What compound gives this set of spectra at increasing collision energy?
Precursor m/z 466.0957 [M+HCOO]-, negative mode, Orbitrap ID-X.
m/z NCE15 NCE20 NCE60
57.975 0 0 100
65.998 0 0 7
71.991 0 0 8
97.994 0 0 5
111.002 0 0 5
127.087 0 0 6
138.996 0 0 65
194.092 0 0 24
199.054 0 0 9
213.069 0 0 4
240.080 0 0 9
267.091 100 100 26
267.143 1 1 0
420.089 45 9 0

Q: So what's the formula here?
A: C18H20ClN5O3S
Q: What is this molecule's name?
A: 1-[2-(2-{[(4-CHLOROPHENYL)CARBAMOYL]AMINO}-1,3-THIAZOL-4-YL)ACETYL]PIPERIDINE-4-CARBOXAMIDE
Q: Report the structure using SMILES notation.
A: NC(=O)C1CCN(C(=O)Cc2csc(NC(=O)Nc3ccc(Cl)cc3)n2)CC1
